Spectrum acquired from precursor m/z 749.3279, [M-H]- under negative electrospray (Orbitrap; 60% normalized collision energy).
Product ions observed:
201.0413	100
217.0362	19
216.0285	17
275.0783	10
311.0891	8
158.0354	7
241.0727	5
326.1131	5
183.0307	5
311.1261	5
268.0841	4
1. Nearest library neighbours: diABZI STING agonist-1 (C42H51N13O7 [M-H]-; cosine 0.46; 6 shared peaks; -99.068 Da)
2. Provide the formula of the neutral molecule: C37H42N12O6
3. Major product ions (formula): 275.0783 C12H11N4O4-, 241.0727 C12H9N4O2-, 201.0413 C9H5N4O2-, 183.0307 C9H3N4O-, 158.0354 C8H4N3O-
4. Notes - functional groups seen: amide, alcohol, benzene ring, imidazole, pyrazole
5. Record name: STING agonist-3
6. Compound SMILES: c1c(C(N)=O)cc(OCCCO)c2c1nc(NC(=O)c1cc(C)nn1CC)n2CC=CCn1c(NC(=O)c2cc(C)nn2CC)nc2cc(C(N)=O)ccc21
